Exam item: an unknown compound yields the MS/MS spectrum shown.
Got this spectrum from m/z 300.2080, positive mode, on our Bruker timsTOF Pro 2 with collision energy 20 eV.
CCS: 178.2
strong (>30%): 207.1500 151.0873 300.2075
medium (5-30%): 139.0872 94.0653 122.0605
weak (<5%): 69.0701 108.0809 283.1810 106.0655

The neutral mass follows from [M+H]+ as 300.2080 - 1.0073 = 299.2007 Da.
Tolerance 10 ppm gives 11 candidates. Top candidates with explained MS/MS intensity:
C15H26FN3O2 -0.6 ppm, 99%
C10H27ClFN7 +2.3 ppm, 81%
C18H25N3O +3.2 ppm, 100%
C8H23F2N9O +4.5 ppm, 45%
C15H29N3OS -8.1 ppm, 99%
Final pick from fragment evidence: C18H25N3O, at +3.2 ppm, RDBE 8.
The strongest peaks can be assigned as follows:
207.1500 C12H19N2O+, loss of C6H7N
151.0873 C8H11N2O+, loss of C10H15N
139.0872 C7H11N2O+, loss of C11H15N
122.0605 C7H8NO+, loss of C11H18N2
94.0653 C6H8N+, loss of C12H18N2O
Identified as CC1CC(C#N)(C(=O)NCC(Nc2ccccc2)C(C)C)C1 (molecular formula C18H25N3O).
